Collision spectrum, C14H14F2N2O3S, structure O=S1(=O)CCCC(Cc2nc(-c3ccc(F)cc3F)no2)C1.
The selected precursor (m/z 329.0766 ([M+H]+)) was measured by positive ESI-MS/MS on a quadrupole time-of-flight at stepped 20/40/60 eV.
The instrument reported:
**> 30 %** 81.0705 [C6H9+]	147.0482 [C6H11O2S+]	175.0433	329.0778 [C14H15F2N2O3S+]
**5–30 %** 79.0546	155.0425 [C7H5F2N2+]
**≤ 5 %** 77.0390 [C6H5+]	83.0860 [C6H11+]
